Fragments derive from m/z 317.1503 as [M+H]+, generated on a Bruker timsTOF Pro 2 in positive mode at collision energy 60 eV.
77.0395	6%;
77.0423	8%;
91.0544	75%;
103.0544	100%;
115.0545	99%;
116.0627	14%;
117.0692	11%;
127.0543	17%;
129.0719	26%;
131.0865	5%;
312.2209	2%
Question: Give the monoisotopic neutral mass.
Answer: 316.1423
Question: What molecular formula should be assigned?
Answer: C17H20N2O4
Question: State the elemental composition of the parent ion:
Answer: C17H21N2O4+
Question: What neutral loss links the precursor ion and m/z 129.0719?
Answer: C7H12N2O4
Question: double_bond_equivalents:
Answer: 9
Question: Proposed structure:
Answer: O=C(O)C(=O)N1CCN(C(=O)C2(c3ccccc3)CCC2)CC1
